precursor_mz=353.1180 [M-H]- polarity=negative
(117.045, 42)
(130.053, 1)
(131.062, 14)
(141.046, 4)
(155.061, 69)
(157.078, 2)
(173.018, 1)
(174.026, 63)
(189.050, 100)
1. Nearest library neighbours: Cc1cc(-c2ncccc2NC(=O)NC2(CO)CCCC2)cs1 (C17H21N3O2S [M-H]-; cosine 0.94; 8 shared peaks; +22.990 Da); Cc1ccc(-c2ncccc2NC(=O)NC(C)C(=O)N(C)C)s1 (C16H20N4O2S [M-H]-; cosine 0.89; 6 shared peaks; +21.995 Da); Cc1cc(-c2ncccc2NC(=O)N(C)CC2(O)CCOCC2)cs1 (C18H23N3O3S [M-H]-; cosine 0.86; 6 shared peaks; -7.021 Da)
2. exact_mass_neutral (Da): 354.1263
3. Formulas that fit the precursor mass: C24H18O3 (-0.9 ppm), C19H19ClN4O (+1.5 ppm), C17H18N6OS (-2.8 ppm), C10H22ClF3N4O4 (-8.2 ppm), C18H24FO2PS (+9.6 ppm); 91 CHNOPSFCl formulas within 10 ppm
4. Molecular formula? C17H18N6OS
5. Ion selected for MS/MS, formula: C17H17N6OS-
6. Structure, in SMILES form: Cc1cc(-c2ncccc2NC(=O)NC2CCc3ncnn3C2)cs1
7. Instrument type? Bruker timsTOF Pro 2
8. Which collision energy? 40 eV
9. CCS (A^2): 188.5
